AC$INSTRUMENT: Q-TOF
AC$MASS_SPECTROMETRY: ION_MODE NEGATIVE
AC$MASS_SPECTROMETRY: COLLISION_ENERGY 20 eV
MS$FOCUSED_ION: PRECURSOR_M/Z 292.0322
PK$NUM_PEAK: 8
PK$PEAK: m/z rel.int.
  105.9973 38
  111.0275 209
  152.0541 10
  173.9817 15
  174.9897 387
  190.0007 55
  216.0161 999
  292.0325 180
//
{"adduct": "[M-H]-", "formula": "C10H15NO5S2", "groups": "carboxylic acid; methoxy; sulfonamide; thiophene", "smiles": "COCC(NS(=O)(=O)c1cc(C)c(C)s1)C(=O)O"}
